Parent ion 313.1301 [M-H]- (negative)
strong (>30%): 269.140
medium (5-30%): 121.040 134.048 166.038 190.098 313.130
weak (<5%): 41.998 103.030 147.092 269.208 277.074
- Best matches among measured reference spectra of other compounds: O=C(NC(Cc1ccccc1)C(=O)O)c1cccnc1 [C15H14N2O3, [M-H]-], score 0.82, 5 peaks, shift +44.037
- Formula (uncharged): C16H18N4O3
- Ion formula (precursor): C16H17N4O3-
- Best-matching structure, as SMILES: Cn1cc(C2CC(C(=O)O)CN(C(=O)c3ccncc3)C2)cn1
- Which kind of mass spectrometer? Orbitrap ID-X
- CE: 30% (normalized)
